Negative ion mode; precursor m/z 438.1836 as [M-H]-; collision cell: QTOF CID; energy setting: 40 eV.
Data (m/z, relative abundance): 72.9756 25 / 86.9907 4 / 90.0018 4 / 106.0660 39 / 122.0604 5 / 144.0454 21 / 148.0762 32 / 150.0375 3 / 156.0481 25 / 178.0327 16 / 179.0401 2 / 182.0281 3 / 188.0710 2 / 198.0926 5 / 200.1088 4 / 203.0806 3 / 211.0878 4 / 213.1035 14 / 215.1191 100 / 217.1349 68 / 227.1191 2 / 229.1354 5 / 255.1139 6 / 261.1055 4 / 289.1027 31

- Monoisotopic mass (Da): 439.1930
- Propose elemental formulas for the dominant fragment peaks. 217.1349 C13H17N2O-, 215.1191 C13H15N2O-, 148.0762 C9H10NO-, 106.0660 C7H8N-, 72.9756 C2HOS-
- Suggest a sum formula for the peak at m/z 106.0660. C7H8N-
- So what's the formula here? C24H29N3O3S
- Which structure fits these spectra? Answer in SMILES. S(CC(=O)Nc1ccc(C)cc1)CC(=O)N1CCC(C(=O)NCc2ccccc2)CC1
